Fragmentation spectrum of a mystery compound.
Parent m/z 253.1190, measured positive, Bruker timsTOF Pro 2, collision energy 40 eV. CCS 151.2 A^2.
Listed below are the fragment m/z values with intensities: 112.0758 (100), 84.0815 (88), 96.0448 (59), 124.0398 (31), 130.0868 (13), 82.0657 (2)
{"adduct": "[M+H]+", "formula": "C12H16N2O4", "smiles": "Cc1cc(CC(=O)N2CCCC(C(=O)O)C2)no1"}
